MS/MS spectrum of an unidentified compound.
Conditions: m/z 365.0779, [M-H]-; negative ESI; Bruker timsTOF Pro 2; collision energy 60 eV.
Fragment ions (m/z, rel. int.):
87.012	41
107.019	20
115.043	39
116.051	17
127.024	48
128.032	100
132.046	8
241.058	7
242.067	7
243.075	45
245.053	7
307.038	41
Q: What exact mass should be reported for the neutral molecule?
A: 366.0850
Q: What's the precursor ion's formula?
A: C17H15F2N2O3S-
Q: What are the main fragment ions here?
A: 307.038 C14H9F2N2O2S-; 132.046 C8H6NO-; 128.032 C6H4F2N-; 116.051 C8H6N-; 115.043 C8H5N-
Q: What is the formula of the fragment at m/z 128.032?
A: C6H4F2N-
Q: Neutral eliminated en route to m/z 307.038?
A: C3H6O
Q: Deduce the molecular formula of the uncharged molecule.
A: C17H16F2N2O3S
Q: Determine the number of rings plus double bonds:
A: 10
Q: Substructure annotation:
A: amide, aniline nitrogen, sulfonamide, benzene ring, aryl fluoride
Q: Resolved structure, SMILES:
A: CC(=O)N1c2ccc(S(=O)(=O)Nc3ccc(F)c(F)c3)cc2CC1C
Q: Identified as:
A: 1-acetyl-N-(3,4-difluorophenyl)-2-methyl-2,3-dihydro-1H-indole-5-sulfonamide
